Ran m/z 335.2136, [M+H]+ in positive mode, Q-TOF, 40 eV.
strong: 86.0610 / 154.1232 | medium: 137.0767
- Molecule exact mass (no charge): 334.2057
- What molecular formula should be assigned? C19H27FN2O2
- Annotated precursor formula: C19H28FN2O2+
- MS2 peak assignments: 154.1232 C9H16NO+, 137.0767 C9H10F+, 86.0610 C4H8NO+
- SMILES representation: c1cc(F)cc(C)c1CCNC(=O)C1COCCN1C1CCCC1
